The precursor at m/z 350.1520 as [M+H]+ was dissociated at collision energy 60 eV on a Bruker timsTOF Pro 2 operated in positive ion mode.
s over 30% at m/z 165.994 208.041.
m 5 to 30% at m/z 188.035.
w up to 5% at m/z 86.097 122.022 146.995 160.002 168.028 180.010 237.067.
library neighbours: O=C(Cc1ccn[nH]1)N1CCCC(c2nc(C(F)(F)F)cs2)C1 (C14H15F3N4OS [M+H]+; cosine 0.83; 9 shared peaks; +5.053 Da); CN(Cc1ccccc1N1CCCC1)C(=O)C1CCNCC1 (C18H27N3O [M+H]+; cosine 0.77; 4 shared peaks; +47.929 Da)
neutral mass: 349.1436
formula: C15H22F3N3OS
diagnostic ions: 86.097 = leucine/isoleucine immonium
smiles: CC(C)CC(N)C(=O)N1CCCC(c2nc(C(F)(F)F)cs2)C1
